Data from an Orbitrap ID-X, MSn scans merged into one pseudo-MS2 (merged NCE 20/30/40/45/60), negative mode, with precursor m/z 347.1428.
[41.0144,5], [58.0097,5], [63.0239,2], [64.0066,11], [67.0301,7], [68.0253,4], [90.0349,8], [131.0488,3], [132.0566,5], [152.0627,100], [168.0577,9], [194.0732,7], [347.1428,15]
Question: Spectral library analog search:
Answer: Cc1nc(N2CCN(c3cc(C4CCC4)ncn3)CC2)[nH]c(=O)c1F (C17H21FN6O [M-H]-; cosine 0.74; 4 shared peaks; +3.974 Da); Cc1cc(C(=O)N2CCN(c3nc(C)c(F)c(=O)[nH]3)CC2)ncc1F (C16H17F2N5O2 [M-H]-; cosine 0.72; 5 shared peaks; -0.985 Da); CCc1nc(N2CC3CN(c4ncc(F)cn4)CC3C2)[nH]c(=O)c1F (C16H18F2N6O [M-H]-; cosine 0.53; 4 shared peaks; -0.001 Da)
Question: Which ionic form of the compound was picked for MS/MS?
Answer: [M-H]-
Question: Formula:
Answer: C16H18F2N6O
Question: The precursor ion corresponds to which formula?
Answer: C16H17F2N6O-
Question: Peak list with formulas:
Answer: 194.0732 C9H9FN3O-, 168.0577 C7H7FN3O-, 152.0627 C7H7FN3-
Question: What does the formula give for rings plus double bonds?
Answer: 10
Question: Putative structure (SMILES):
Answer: Cc1nc(N2CCN(c3ncnc(C4CC4)c3F)CC2)[nH]c(=O)c1F
Question: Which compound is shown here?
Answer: 2-[4-(6-cyclopropyl-5-fluoropyrimidin-4-yl)piperazin-1-yl]-5-fluoro-6-methyl-3,4-dihydropyrimidin-4-one
